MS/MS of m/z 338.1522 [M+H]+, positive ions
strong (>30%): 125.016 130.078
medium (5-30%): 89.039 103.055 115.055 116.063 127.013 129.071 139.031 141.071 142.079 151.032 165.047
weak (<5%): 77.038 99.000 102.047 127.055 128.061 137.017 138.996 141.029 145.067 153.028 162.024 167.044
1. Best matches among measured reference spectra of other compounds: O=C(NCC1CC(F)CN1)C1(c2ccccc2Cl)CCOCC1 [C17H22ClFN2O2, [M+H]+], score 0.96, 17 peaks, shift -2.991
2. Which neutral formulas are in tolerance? C18H24ClNO3 (+1.3 ppm), C13H25Cl2N5O (+3.9 ppm), C24H19NO (-5.2 ppm), C14H28NO4PS (-8.1 ppm); 49 CHNOPSFCl formulas within 10 ppm
3. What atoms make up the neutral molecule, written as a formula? C18H24ClNO3
4. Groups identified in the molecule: amide; benzene ring; aryl chloride
5. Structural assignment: CC(NC(=O)C1(c2ccccc2Cl)CCOCC1)C1CCCO1
6. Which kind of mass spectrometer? Bruker timsTOF Pro 2
7. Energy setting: 60 eV
8. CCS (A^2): 171.1
